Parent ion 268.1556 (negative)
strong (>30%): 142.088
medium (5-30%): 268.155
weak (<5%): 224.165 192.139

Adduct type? [M-H]-
From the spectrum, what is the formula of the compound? C14H23NO4
What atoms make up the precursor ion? C14H22NO4-
Neutral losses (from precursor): CO2 (carbon dioxide) to 224.165
Enter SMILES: N1(C(=O)CC2(OC)CCC2)CCCC(C)(C(=O)O)C1
Which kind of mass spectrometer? Bruker timsTOF Pro 2
Collision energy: 20/40/60 eV combined
CCS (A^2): 165.0
